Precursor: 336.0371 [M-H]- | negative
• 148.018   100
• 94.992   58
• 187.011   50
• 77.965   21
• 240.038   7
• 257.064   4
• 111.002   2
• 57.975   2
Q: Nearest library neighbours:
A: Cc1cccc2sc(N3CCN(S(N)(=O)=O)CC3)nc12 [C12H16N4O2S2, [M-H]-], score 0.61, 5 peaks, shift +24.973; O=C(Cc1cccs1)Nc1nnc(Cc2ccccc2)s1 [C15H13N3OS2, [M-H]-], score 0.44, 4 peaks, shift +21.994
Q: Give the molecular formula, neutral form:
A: C8H15N7O2S3
Q: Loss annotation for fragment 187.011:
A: C3H7N3O2S
Q: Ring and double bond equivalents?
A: 5
Q: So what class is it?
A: Thiazoles
Q: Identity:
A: famotidine
Q: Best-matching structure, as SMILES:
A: N(=C(N)N)c1nc(CSCCC(N)=NS(N)(=O)=O)cs1
Q: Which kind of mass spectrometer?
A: Orbitrap ID-X
Q: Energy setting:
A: NCE 20%
